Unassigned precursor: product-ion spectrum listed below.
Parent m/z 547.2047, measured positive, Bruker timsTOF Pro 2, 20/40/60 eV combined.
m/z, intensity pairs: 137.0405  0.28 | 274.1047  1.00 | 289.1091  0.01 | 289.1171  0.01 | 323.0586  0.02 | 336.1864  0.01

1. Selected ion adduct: [2M+H]+
2. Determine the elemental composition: C13H14F3NO2
3. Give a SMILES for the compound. Cc1c(F)cccc1C(=O)N1CCC(O)(C(F)F)C1
4. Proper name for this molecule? 3-(difluoromethyl)-1-(3-fluoro-2-methylbenzoyl)pyrrolidin-3-ol
